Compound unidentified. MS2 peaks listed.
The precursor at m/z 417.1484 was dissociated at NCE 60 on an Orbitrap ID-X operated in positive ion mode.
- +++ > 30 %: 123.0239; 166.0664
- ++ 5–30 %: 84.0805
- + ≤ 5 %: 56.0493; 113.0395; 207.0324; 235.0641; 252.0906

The [M+H]+ assignment implies a neutral mass of 417.1484 - 1.0073 = 416.1411 Da.
formula_candidates=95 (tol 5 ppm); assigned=C21H22ClFN4O2; error=-1.0 ppm; rdbe=12
Proposed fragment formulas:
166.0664 C9H9FNO+, loss of C12H14ClN3O
123.0239 C7H4FO+, loss of C14H19ClN4O
84.0805 C5H10N+, loss of C16H13ClFN3O2; tetrahydropyridinium (piperidine type)
Possible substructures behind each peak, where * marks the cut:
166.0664 *CCNC(=O)c1ccc(F)cc1
123.0239 *C(=O)c1ccc(F)cc1
84.0805 *C1CCN(*)CC1
Assigned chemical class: Benzenoids > Benzene and substituted derivatives > Benzoic acids and derivatives
Annotated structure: Halopemide (C21H22ClFN4O2), O=C(NCCN1CCC(n2c(=O)[nH]c3cc(Cl)ccc32)CC1)c1ccc(F)cc1
